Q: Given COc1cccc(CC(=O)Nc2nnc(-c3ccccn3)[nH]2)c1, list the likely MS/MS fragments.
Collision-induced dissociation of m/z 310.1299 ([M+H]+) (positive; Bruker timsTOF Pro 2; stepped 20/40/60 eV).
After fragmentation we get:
tall [> 30 %]	162.078 [C7H8N5+]; 310.130 [C16H16N5O2+]; 121.065 [C8H9O+]
medium [5–30 %]	107.061; 91.054 [C7H7+]; 105.045
short [≤ 5 %]	80.049 [C5H6N+]; 78.034 [C5H4N+]; 77.039 [C6H5+]; 188.057 [C8H6N5O+]; 292.120 [C16H14N5O+]; 78.046 [C6H6+]; 106.043 [C7H6O+]
Ion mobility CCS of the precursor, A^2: 177.7
